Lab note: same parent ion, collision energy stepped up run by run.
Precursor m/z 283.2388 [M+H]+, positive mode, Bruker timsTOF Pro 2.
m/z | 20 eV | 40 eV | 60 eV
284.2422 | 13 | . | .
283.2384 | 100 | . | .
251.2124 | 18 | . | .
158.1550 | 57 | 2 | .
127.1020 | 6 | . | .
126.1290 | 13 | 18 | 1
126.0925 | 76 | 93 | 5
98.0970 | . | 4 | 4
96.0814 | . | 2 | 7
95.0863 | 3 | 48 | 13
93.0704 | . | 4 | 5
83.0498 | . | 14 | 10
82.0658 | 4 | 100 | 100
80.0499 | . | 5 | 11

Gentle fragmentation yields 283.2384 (C16H31N2O2+) as the main ion, while stronger fragmentation makes 82.0658 (C5H8N+) the main ion.
1. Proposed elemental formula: C16H30N2O2
2. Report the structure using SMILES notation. COC1(C)CC(N(C)C(=O)CC2CCNCC2)C1(C)C
